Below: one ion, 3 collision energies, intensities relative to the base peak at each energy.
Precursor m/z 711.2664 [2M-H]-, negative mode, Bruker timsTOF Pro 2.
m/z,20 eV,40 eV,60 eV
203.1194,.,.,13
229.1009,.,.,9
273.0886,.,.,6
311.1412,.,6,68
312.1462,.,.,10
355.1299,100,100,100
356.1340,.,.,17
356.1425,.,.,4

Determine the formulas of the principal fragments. 355.1299 C19H19N2O5-; 311.1412 C18H19N2O3-; 203.1194 C12H15N2O-
Molecular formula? C19H20N2O5
Structural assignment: Cc1ccc(C(=O)Nc2ccc(C(=O)N3CCC(C(=O)O)CC3)cc2)o1
